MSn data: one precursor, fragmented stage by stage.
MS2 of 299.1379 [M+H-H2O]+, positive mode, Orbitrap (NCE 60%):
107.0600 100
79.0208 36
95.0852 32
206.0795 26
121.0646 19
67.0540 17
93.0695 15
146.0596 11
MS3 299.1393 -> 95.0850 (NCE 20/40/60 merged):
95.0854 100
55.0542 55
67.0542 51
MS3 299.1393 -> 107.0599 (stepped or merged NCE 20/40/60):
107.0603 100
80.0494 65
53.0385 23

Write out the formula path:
C17H19N2O3+ -(C10H8N2O3)-> C7H11+
C17H19N2O3+ -(C11H12O3)-> C6H7N2+
Molecular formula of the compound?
C17H20N2O4
Candidate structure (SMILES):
CC(=O)Nc1ccc(NC(=O)C2CC(C)=CCC2C(=O)O)cc1
What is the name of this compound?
6-[(4-acetamidophenyl)carbamoyl]-4-methylcyclohex-3-ene-1-carboxylic acid
